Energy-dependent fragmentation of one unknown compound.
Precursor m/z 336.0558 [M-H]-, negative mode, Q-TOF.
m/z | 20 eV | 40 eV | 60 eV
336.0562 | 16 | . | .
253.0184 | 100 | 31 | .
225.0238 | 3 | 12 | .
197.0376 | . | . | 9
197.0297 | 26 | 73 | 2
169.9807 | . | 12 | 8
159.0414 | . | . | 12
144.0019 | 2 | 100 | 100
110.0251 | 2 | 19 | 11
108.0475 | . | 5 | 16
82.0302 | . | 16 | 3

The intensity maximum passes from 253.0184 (C11H7ClFN2O2-) at low energy to 144.0019 (C6H4ClFN-) at high energy.
Fragment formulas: 253.0184 C11H7ClFN2O2-; 225.0238 C10H7ClFN2O-; 197.0297 C9H7ClFN2-; 144.0019 C6H4ClFN-; 110.0251 C5H4NO2-; 82.0302 C4H4NO-. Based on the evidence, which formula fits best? C15H13ClFN3O3. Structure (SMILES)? C(=O)(NC1CCN(c2ccc(F)c(Cl)c2)C1=O)c1cc(C)no1. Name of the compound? N-[1-(3-chloro-4-fluorophenyl)-2-oxopyrrolidin-3-yl]-3-methyl-1,2-oxazole-5-carboxamide.
